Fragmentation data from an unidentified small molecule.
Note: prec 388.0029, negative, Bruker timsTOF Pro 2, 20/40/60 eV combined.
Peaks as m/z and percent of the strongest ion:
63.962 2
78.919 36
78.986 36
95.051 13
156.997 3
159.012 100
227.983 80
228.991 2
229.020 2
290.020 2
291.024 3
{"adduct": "[M-H]-", "formula": "C15H17BrFNO3S", "smiles": "O=C(CC1CCS(=O)(=O)C1)N1CCCc2c(F)cc(Br)cc21"}
